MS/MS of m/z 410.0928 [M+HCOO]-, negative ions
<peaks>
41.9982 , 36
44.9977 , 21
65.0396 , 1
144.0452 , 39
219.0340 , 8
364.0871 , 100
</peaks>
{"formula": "C18H15N5O2S", "fragments": "364.0871 C18H14N5O2S-, 144.0452 C9H6NO-, 41.9982 CNO-", "diagnostic_ions": "41.9982 = cyanate", "smiles": "O=C(Cc1csc(-c2ncccn2)n1)NCc1ccc2c(c1)CC(=O)N2", "instrument": "Orbitrap ID-X, MSn scans merged into one pseudo-MS2", "collision_energy": "merged NCE 15/20/40/60"}
